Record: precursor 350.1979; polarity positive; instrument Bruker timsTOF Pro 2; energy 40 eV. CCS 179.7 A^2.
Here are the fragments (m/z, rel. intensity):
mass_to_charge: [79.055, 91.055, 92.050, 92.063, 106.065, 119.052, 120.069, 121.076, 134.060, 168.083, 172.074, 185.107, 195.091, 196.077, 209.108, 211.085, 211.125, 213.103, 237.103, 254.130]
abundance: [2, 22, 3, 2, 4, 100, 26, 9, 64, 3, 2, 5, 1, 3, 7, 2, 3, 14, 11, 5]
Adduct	[M+H]+
Neutral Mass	349.1903
Precursor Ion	C20H24N5O+
Fragments	134.060 C8H8NO+; 120.069 C7H8N2+; 91.055 C7H7+
Diagnostic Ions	91.055 = benzyl/tropylium
Formula	C20H23N5O
Rdbe	12
Groups	amide, benzene ring, pyrazole
Smiles	Cc1cc(C)n(Cc2cccc(C(=O)NC3CCc4[nH]ncc4C3)c2)n1
